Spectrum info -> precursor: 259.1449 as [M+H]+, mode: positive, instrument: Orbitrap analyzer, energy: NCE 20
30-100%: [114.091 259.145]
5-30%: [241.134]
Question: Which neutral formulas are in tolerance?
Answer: C8H18N8S (+0.4 ppm), C12H19FN2O3 (-1.3 ppm), C7H20ClFN6O (+2.0 ppm), C6H20FN6O2P (+2.7 ppm), C15H18N2O2 (+3.1 ppm); 8 CHNOPSFCl formulas within 5 ppm
Question: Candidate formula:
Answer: C15H18N2O2
Question: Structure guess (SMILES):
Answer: OC1CCN(Cc2cc(-c3ccccc3)on2)CC1
